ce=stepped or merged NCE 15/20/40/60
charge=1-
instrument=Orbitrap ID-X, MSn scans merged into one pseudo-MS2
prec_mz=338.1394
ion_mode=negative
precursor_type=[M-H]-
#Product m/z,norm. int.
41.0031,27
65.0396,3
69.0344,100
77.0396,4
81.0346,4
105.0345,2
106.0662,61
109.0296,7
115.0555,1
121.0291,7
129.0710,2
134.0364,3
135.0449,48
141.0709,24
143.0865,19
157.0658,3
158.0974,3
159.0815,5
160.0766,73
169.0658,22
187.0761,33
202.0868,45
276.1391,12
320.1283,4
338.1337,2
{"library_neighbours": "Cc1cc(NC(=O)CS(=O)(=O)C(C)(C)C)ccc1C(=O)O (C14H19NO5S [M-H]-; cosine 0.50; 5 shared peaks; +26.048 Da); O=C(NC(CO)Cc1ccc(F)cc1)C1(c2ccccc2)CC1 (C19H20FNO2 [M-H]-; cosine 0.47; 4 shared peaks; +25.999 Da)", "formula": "C20H21NO4", "fragments": "202.0868 C12H12NO2-; 160.0766 C10H10NO-; 135.0449 C8H7O2-; 106.0662 C7H8N-; 69.0344 C4H5O-", "groups": "ester, amide, ketone, benzene ring", "name": "2-Oxo-2-phenylethyl 5-oxo-5-(4-toluidino)pentanoate", "smiles": "Cc1ccc(NC(=O)CCCC(=O)OCC(=O)c2ccccc2)cc1"}
